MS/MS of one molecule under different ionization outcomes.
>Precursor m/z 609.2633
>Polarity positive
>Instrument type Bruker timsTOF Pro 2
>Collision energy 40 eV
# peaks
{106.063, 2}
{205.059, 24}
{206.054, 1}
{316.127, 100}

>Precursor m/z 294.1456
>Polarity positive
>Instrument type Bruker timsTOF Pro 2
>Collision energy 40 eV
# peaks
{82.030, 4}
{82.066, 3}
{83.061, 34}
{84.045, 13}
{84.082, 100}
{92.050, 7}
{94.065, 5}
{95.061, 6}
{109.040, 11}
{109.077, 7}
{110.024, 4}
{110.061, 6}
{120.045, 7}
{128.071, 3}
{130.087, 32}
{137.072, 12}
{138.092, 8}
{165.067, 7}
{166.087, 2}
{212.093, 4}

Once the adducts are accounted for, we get 293.1370 from 609.2633 as [2M+Na]+; 293.1383 from 294.1456 as [M+H]+.
Anyone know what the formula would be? C14H19N3O4
Top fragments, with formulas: from the [M+H]+ precursor, 137.072 C7H9N2O+, 130.087 C6H12NO2+, 84.082 C5H10N+, 84.045 C4H6NO+, 83.061 C4H7N2+
Translate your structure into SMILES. O=C(O)C1CCCCN1C(=O)CCc1nc(C2CC2)no1
